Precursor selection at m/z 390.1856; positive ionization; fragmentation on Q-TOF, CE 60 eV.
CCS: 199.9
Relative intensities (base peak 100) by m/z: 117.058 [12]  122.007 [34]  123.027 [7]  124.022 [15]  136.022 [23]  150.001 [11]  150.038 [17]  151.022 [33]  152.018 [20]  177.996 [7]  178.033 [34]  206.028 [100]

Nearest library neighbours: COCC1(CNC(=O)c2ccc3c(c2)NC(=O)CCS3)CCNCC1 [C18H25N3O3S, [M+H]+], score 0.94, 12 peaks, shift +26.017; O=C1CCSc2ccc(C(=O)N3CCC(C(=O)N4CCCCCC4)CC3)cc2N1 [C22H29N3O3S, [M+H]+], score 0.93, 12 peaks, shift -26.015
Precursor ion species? [M+H]+
Formulas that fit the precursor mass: C20H27N3O3S (+2.6 ppm), C18H24FN7S (-3.8 ppm), C20H27F4NS (-4.4 ppm), C20H24FN3O4 (+8.3 ppm); 89 CHNOPSFCl formulas within 10 ppm
So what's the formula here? C20H27N3O3S
What's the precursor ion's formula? C20H28N3O3S+
To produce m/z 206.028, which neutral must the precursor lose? C10H20N2O
Proposed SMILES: CC(C)N(C)C(=O)C1CCN(C(=O)c2ccc3c(c2)NC(=O)CCS3)CC1
